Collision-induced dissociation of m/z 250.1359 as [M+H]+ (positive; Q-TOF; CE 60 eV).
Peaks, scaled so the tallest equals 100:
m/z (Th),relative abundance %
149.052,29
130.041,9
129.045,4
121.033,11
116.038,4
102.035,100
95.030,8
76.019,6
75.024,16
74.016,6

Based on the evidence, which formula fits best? C13H16FN3O. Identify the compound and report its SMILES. CCC(C)NC(=O)CNc1ccc(C#N)cc1F. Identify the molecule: N-(butan-2-yl)-2-[(4-cyano-2-fluorophenyl)amino]acetamide.
